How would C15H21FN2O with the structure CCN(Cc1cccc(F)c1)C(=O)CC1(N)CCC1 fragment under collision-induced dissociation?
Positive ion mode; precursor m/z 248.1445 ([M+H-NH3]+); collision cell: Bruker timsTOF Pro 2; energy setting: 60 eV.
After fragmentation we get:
INTENSE (>30%):
109.0452 [C7H6F+]	83.0292
MODERATE (5-30%):
89.0385 [C7H5+]
Collision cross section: 155.1
